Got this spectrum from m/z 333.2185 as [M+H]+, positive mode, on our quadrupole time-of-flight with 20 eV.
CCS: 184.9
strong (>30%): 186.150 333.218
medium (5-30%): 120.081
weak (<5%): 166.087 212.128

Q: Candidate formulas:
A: C19H28N2O3 (+3.7 ppm), C9H26F2N8O3 (+4.9 ppm), C16H29F5O (-7.9 ppm); 19 CHNOPSFCl formulas within 10 ppm
Q: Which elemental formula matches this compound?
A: C19H28N2O3
Q: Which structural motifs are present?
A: amide; alcohol; primary amine; benzene ring; piperidine
Q: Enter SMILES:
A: CCOC1CC(O)C12CCN(C(=O)C(N)Cc1ccccc1)CC2
Q: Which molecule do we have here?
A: (2S)-2-amino-1-{1-ethoxy-3-hydroxy-7-azaspiro[3.5]nonan-7-yl}-3-phenylpropan-1-one
